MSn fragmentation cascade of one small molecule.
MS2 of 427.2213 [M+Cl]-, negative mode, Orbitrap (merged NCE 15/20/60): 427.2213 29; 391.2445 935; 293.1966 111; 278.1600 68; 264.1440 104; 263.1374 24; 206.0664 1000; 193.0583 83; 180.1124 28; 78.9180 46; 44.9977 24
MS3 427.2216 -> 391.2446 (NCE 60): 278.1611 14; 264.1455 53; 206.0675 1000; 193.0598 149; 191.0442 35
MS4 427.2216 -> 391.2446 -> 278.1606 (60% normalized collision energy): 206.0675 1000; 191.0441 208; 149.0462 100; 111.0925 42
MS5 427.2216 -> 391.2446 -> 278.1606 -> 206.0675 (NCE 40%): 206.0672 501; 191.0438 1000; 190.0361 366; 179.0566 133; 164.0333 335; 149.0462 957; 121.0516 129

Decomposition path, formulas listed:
C19H32ClN6O3- -(ClH)-> C19H31N6O3- -(C6H11NO)-> C13H20N5O2- -(C5H12)-> C8H8N5O2-
formula	C19H32N6O3
class	Purines and purine derivatives
smiles	CC(C)CCNC(=O)Cn1c(NCCC(C)C)nc2c1c(=O)n(C)c(=O)n2C
